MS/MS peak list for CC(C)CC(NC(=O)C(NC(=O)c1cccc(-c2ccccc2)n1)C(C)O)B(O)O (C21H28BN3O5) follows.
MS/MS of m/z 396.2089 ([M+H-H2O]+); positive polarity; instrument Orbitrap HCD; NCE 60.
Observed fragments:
41.039 0.02 C3H5+; 43.054 0.02 C3H7+; 71.085 0.14 C5H11+; 154.065 0.19 C11H8N+; 172.076 1.00; 173.079 0.03; 181.076 0.07 C12H9N2+; 200.071 0.03; 221.095 0.02; 264.114 0.02 C16H14N3O+
